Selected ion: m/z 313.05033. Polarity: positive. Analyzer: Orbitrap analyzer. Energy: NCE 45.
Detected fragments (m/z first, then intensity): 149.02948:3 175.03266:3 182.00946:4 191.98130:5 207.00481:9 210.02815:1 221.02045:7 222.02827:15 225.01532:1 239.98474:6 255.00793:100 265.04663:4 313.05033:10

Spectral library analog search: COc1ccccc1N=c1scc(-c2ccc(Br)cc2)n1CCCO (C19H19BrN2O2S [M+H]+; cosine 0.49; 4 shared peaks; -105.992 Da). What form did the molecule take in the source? [M+H]+. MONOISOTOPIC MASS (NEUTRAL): 312.0425. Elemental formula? C13H16N2OS3. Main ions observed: 255.00793 C10H11N2S3+, 239.98474 C9H8N2S3+, 222.02827 C10H10N2S2+, 221.02045 C10H9N2S2+, 207.00481 C9H7N2S2+. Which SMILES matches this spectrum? CSc1nc(SC)c2c3c(sc2n1)COC(C)(C)C3. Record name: 6,6-dimethyl-2,4-bis(methylsulfanyl)-5,8-dihydro-6H-pyrano[4',3':4,5]thieno[2,3-d]pyrimidine.
